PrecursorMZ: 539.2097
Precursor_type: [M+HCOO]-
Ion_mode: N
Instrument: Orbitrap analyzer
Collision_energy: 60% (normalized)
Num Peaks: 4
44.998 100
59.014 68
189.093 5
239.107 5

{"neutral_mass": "494.2116", "precursor_ion": "C27H33F2O9-", "fragments": "239.107 C16H15O2-, 59.014 C2H3O2-, 44.998 CHO2-", "diagnostic_ions": "59.014 = acetate or sugar cross-ring ion", "formula": "C26H32F2O7", "rdbe": "10", "class": "Steroids and steroid derivatives / Pregnane steroids", "groups": "ester; ketone; alcohol; steroid-type tetracycle", "smiles": "CC(=O)OCC(=O)C1(OC(C)=O)C(C)CC2C3CC(F)C4=CC(=O)C=CC4(C)C3(F)C(O)CC21C", "name": "Diflorasone diacetate"}
